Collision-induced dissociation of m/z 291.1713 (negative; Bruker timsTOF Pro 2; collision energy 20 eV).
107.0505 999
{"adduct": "[M-H]-", "neutral_mass": "292.1787", "formula": "C16H24N2O3", "smiles": "Cc1ccc(OCCCC(=O)NCC(C)(C)C(N)=O)cc1"}
